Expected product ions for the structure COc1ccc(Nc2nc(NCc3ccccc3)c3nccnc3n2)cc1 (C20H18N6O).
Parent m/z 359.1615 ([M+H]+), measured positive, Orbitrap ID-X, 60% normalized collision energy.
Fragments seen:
mz Abund
65.038 0.03
91.054 1.00
253.083 0.13
267.098 0.09
